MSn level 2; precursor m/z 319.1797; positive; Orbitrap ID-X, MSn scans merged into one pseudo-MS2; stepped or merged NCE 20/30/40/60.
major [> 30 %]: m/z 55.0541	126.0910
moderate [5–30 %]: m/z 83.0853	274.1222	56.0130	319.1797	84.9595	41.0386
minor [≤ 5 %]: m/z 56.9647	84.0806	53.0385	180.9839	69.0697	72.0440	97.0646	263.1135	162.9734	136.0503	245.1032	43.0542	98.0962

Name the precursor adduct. [M+H]+
Formulas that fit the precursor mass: C13H26N4O3S (-0.4 ppm), C14H19FN8 (+2.4 ppm), C21H22N2O (-2.5 ppm), C15H27ClN2O3 (+4.4 ppm); 12 CHNOPSFCl formulas within 5 ppm
Molecular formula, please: C13H26N4O3S
Give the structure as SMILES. CC1CCN(C(=O)N2CCN(S(=O)(=O)N(C)C)CC2)CC1
